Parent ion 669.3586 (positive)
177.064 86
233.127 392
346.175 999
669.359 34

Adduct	[2M+Na]+
Formula	C16H25N3O4
Precursor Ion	C32H50N6NaO8+
Fragments	346.175 C16H25N3NaO4+
Smiles	CC(C)c1cc(C(=O)N2CCOCC2C(=O)O)nn1C(C)(C)C
Instrument	Bruker timsTOF Pro 2
Collision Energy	stepped 20/40/60 eV
Ccs	259.2
